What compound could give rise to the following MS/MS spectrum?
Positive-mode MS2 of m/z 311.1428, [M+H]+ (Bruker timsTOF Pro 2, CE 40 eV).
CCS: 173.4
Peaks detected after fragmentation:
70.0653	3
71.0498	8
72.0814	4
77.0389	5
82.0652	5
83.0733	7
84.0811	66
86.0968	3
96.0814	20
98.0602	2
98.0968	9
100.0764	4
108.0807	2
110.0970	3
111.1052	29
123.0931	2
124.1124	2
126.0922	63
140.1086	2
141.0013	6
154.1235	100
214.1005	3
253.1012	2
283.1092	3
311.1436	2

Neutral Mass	310.1351
Diagnostic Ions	84.0811 = tetrahydropyridinium (piperidine type); 77.0389 = phenyl
Formula	C15H22N2O3S
Smiles	O=S(=O)(NC1CCCN(C2CCOC2)C1)c1ccccc1
